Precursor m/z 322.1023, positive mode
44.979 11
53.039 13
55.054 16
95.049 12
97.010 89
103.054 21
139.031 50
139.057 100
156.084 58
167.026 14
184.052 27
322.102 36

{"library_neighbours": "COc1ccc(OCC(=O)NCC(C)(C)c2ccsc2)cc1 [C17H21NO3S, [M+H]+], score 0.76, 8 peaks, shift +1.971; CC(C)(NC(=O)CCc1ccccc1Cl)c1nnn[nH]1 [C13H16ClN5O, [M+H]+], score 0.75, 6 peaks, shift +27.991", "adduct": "[M+H]+", "formula": "C17H20ClNOS", "smiles": "C(CC(=O)NCC(C)(C)c1ccsc1)c1cccc(Cl)c1", "instrument": "Orbitrap ID-X, MSn scans merged into one pseudo-MS2", "collision_energy": "NCE 20/30/40/60 merged"}
